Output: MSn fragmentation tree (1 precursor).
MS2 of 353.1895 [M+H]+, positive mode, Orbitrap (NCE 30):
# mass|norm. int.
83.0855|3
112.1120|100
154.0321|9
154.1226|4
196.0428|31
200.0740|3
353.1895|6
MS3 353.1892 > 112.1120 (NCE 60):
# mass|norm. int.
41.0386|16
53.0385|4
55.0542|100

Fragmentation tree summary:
C18H29N2O3S+ -(C11H15NO3S)-> C7H14N+
Formula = C18H28N2O3S
Smiles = CCOC(=O)c1cc(CC)sc1NC(=O)CCNC1CCCCC1
